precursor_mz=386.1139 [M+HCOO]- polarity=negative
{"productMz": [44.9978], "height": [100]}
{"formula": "C16H16ClN7", "precursor_ion": "C17H17ClN7O2-", "groups": "pyridine, imidazole, aryl chloride", "smiles": "c12ccc(Cl)cn1cc(Cn1cc(Cn3ccnc3CC)nn1)n2", "instrument": "Orbitrap ID-X", "collision_energy": "NCE 15/20/60 merged"}
